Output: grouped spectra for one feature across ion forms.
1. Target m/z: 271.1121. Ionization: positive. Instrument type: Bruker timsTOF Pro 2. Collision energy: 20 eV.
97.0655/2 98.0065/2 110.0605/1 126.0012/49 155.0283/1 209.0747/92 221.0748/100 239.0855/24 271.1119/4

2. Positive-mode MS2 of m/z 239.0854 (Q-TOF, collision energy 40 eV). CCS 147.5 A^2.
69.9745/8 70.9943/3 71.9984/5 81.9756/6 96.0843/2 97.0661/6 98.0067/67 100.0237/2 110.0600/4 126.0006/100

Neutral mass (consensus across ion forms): 270.1048 from 271.1121 as [M+H]+, 270.1043 from 239.0854 as [M+H-CH3OH]+
Formula: C12H18N2O3S
Fragments: from the [M+H]+ precursor, 239.0855 C11H15N2O2S+; 221.0748 C11H13N2OS+; 209.0747 C10H13N2OS+; 126.0012 C5H4NOS+
Name: [3-methoxy-1-(5-methyl-1,2-thiazole-3-carbonyl)piperidin-3-yl]methanol
Smiles: COC1(CO)CCCN(C(=O)c2cc(C)sn2)C1
